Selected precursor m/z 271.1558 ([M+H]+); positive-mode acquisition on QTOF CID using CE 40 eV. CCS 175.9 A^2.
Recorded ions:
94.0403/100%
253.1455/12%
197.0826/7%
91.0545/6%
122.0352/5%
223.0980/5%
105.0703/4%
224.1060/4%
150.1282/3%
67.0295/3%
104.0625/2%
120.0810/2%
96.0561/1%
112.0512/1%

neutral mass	270.1481
candidate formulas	C15H18N4O (+1.7 ppm), C14H23ClN2O (-5.1 ppm), C8H15FN10 (+7.4 ppm), C9H23ClN4O3 (+9.8 ppm); 16 CHNOPSFCl formulas within 10 ppm
formula	C15H18N4O
fragments	253.1455 C15H17N4+, 197.0826 C11H9N4+, 122.0352 C5H4N3O+, 94.0403 C4H4N3+, 91.0545 C7H7+
smiles	CCC(C)c1ccc(NC(=O)c2nccnc2N)cc1
